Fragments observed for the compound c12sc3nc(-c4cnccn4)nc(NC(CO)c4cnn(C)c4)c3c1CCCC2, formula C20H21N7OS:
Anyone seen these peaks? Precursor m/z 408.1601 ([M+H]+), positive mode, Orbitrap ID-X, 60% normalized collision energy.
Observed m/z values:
95.0600 | 14 = C5H7N2+; 96.0678 | 43 = C5H8N2+; 97.0392 | 10; 97.0756 | 26 = C5H9N2+; 125.0705 | 100 = C6H9N2O+; 256.0649 | 10 = C12H10N5S+; 267.0697 | 56 = C14H11N4S+; 284.0964 | 57 = C14H14N5S+
